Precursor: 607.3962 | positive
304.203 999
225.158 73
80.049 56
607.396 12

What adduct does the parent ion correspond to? [2M+H]+. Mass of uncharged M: 303.1947. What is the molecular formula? C17H25N3O2. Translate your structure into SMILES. O=C(NCc1ccc[nH]1)C1CC(=O)N(C2CCCCCC2)C1. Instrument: Bruker timsTOF Pro 2. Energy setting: 20 eV. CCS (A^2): 248.3.
